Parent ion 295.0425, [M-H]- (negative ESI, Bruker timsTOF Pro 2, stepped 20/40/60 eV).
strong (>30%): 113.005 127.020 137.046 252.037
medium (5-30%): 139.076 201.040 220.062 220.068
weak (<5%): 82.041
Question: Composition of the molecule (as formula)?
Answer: C12H13ClN4OS
Question: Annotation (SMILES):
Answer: Cc1nnc(SCc2ccc(Cl)cc2)n1CC(N)=O
